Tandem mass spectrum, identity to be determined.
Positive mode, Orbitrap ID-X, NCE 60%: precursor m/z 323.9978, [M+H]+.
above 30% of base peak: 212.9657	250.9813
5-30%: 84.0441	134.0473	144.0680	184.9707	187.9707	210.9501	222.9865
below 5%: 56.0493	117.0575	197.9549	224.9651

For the [M+H]+ case the neutral comes to 323.9978 - 1.0073 = 322.9905 Da.
Allowing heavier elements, C12H10BrN3O3 fits at -0.1 ppm (RDBE 9).
Identify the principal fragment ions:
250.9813 C10H8BrN2O+, loss of C2H3NO2
222.9865 C9H8BrN2+, loss of C3H3NO3
212.9657 C7H6BrN2O+, loss of C5H5NO2
134.0473 C7H6N2O+, loss of C5H5BrNO2
84.0441 C4H6NO+, loss of C8H5BrN2O2
Fragment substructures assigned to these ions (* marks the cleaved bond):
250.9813 *CCC(*)N1Cc2cc(Br)cnc2C1=O
212.9657 *N1Cc2cc(Br)cnc2C1=O
134.0473 *c1cnc2c(c1)CN(*)C2=O
Annotation: O=C1CCC(N2Cc3cc(Br)cnc3C2=O)C(=O)N1, C12H10BrN3O3
